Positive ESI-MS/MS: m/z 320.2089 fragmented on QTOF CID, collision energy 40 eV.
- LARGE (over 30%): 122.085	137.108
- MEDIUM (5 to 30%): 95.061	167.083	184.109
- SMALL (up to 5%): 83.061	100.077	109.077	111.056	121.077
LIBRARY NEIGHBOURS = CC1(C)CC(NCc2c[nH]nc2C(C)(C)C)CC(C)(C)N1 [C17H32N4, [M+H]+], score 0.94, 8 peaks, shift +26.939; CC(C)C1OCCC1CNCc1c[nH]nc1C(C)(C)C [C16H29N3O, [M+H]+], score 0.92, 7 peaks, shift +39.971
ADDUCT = [M+H]+
FORMULA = C16H25N5O2
FRAGMENTS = 184.109 C8H14N3O2+; 167.083 C8H11N2O2+; 137.108 C8H13N2+; 122.085 C7H10N2+; 111.056 C5H7N2O+; 100.077 C5H10NO+; 95.061 C5H7N2+
RDBE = 7
GROUPS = secondary amine, pyrazole
SMILES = Cc1noc(C2CCC(CNCc3c[nH]nc3C(C)(C)C)O2)n1
